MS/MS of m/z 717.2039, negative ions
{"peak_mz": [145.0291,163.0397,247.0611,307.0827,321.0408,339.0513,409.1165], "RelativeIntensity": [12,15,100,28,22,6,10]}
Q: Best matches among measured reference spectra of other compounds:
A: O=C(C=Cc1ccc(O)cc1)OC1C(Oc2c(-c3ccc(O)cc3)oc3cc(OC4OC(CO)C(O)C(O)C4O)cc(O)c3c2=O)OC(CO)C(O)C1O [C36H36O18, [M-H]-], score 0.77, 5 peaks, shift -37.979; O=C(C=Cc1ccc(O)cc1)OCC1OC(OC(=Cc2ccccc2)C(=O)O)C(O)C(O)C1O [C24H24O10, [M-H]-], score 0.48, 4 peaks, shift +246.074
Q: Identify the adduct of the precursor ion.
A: [M-H]-
Q: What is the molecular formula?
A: C34H38O17
Q: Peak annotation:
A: 339.0513 C18H11O7-, 307.0827 C15H15O7-, 247.0611 C13H11O5-, 163.0397 C9H7O3-, 145.0291 C9H5O2-
Q: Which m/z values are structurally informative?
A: 163.0397 = coumarate
Q: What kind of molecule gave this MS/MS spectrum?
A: Organic oxygen compounds > Organooxygen compounds
Q: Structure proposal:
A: COc1cc(-c2c(C)cc(OC3OC(CO)C(O)C(O)C3O)cc2OC2OC(CO)C(O)C(O)C2OC(=O)C=Cc2ccc(O)cc2)oc(=O)c1
Q: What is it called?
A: Aloenin B
Q: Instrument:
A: Orbitrap ID-X
Q: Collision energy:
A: NCE 30%
